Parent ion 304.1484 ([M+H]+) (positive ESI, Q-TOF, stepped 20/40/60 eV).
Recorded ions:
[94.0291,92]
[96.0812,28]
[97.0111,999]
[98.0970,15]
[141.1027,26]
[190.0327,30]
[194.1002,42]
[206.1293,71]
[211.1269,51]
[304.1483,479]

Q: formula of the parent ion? C16H22N3OS+
Which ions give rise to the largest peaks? 211.1269 C11H19N2S+, 206.1293 C11H16N3O+, 194.1002 C11H16NS+, 97.0111 C5H5S+, 94.0291 C5H4NO+
Suggest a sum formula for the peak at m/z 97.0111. C5H5S+
Molecular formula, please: C16H21N3OS
Sum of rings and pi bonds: 8
Substructures: amide; tertiary amine; piperidine; thiophene
Structure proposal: O=C(NCC1CCN(Cc2cccs2)CC1)c1cc[nH]c1
Name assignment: N-({1-[(thiophen-2-yl)methyl]piperidin-4-yl}methyl)-1H-pyrrole-3-carboxamide
